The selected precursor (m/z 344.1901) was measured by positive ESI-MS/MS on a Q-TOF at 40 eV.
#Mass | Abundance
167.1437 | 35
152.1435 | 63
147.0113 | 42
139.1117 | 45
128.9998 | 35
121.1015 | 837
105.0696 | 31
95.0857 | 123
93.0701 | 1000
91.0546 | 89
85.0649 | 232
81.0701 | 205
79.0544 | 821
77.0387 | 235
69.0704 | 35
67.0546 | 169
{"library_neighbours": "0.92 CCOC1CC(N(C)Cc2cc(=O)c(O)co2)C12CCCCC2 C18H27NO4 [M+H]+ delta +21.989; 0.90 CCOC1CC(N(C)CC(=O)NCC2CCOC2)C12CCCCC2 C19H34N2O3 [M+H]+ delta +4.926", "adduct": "[M+H]+", "candidate_formulas": "C19H31Cl2N (-1.5 ppm), C17H29NO4S (+3.2 ppm), C17H30ClN3S (-6.0 ppm), C21H21N5 (+9.1 ppm), C17H26FNO5 (+9.7 ppm); 35 CHNOPSFCl formulas within 10 ppm", "formula": "C17H29NO4S", "fragments": "121.1015 C9H13+; 93.0701 C7H9+; 79.0544 C6H7+", "name": "N-{3-ethoxyspiro[3.5]nonan-1-yl}-N-methyl-1,1-dioxo-1lambda6-thiolane-3-carboxamide", "smiles": "C1CCCC2(C1)C(OCC)CC2N(C)C(=O)C1CCS(=O)(=O)C1"}
